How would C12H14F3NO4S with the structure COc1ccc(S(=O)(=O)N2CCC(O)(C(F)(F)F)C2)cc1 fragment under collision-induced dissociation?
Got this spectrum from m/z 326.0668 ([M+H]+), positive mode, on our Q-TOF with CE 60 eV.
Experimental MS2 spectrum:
- >30%: 77.039 [C6H5+] 92.026 [C6H4O+]
- 5-30%: 123.045 95.049 [C6H7O+] 107.049 [C7H7O+]
- <5%: 63.023 [C5H3+] 79.054 [C6H7+] 64.031 [C5H4+]
